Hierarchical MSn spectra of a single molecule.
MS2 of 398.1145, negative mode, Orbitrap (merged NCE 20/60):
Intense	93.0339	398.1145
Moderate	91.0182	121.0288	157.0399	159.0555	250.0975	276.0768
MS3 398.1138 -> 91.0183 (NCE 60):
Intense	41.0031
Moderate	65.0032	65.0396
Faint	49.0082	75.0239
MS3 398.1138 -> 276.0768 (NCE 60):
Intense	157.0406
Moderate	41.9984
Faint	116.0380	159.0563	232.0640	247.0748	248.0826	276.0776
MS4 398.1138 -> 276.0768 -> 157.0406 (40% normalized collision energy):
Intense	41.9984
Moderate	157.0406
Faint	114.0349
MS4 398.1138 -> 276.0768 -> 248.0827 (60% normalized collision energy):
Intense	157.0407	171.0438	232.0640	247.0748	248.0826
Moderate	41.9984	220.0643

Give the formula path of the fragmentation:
C23H16N3O4- -(C17H13N3O3)-> C6H3O-
C23H16N3O4- -(C7H6O2)-> C16H10N3O2- -(C7H5NO)-> C9H5N2O-
C23H16N3O4- -(C7H6O2)-> C16H10N3O2- -(CO)-> C15H10N3O-
{"adduct": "[M-H]-", "formula": "C23H17N3O4", "smiles": "Cc1nc2ccccc2c(=O)n1-c1cccc(NC(=O)c2ccc3c(c2)OCO3)c1"}
